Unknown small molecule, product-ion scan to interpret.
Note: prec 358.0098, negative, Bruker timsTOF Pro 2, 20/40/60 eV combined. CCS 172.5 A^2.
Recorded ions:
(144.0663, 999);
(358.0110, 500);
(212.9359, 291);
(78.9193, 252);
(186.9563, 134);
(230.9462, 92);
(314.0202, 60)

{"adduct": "[M-H]-", "fragments": "212.9359 C8H3BrFO-, 144.0663 C6H10NO3-, 78.9193 Br-", "formula": "C14H15BrFNO4", "smiles": "c1(F)ccc(CC(=O)N2CCOC(CC(=O)O)C2)cc1Br"}
